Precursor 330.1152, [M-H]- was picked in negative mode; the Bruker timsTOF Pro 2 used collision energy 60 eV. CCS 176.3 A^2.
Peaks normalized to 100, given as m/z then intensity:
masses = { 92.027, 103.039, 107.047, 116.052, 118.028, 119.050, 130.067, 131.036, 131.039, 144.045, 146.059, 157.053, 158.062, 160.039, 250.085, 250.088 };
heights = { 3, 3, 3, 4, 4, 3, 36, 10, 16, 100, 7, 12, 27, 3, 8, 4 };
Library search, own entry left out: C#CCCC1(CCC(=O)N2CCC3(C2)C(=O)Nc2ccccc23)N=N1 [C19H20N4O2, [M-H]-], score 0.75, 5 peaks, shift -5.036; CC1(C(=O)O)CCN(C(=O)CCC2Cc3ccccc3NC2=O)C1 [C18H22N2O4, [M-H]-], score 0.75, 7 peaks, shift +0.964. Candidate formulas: C11H24ClFN3O3P (-0.9 ppm), C18H18FNO4 (+1.5 ppm), C10H23ClFN5O2S (-6.1 ppm); 58 CHNOPSFCl formulas within 10 ppm. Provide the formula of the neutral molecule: C18H18FNO4. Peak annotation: 157.053 C10H7NO-; 144.045 C9H6NO-; 130.067 C9H8N-. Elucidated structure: COc1cc(CNC(=O)C(C)c2ccccc2F)ccc1C(=O)O. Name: 4-{[2-(2-fluorophenyl)propanamido]methyl}-2-methoxybenzoic acid.
